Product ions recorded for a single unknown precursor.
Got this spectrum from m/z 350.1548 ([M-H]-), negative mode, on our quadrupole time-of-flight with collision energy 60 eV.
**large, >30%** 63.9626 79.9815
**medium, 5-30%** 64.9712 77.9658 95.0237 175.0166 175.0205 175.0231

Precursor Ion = C17H24N3O3S-
Formula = C17H25N3O3S
Groups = tertiary amine, sulfonamide, benzene ring
Name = N-({2-[(diethylamino)methyl]phenyl}methyl)-3,5-dimethyl-1,2-oxazole-4-sulfonamide
Smiles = CCN(CC)Cc1ccccc1CNS(=O)(=O)c1c(C)noc1C
